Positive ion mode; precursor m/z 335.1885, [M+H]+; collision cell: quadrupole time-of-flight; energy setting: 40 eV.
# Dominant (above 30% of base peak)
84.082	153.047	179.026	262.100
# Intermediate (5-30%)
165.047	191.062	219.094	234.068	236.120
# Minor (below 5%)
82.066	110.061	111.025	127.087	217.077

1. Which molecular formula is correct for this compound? C17H23FN4O2
2. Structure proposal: CC(C)(C)NC(=O)N1CCC(Nc2nc3cc(F)ccc3o2)CC1
